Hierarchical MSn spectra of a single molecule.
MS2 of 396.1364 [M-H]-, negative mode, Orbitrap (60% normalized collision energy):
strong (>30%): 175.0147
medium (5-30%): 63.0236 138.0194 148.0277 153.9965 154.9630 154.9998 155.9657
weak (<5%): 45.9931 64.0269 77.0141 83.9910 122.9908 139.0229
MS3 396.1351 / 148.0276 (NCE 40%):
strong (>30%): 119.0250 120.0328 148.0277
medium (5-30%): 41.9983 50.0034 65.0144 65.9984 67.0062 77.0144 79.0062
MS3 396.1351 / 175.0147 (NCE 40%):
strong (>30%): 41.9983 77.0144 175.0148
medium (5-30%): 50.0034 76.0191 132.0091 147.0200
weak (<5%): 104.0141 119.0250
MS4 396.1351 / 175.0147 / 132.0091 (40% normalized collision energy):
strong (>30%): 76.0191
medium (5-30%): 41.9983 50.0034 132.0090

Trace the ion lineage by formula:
C21H19FN3O4-, minus C14H15FNO2 gives C7H4N2O2-
C21H19FN3O4-, minus C13H16FNO gives C8H3N2O3-, minus CHNO gives C7H2NO2-
- Provide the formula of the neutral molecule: C21H20FN3O4
- Structure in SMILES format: O=C(Nc1ccc2[nH]c(=O)oc2c1)C(=O)N1CCC(Cc2ccc(F)cc2)CC1
- Molecule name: Radiprodil
